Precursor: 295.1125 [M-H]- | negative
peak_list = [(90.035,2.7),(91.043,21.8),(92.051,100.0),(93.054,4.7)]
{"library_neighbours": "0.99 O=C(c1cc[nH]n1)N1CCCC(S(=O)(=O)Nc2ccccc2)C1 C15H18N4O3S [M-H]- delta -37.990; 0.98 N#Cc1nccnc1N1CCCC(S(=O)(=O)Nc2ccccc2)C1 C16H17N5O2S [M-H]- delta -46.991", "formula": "C14H20N2O3S", "fragments": "92.051 C6H6N-; 91.043 C6H5N-", "smiles": "CC(C(=O)NCCS(=O)(=O)Nc1ccccc1)C1CC1", "instrument": "Bruker timsTOF Pro 2", "collision_energy": "60 eV", "ccs": "169.0"}
